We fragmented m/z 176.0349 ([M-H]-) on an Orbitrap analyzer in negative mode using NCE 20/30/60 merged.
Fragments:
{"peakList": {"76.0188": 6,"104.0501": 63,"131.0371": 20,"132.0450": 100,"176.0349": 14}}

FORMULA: C9H7NO3
GROUPS: carboxylic acid; furan
SMILES: O=C(O)c1ccc(-c2ccco2)[nH]1
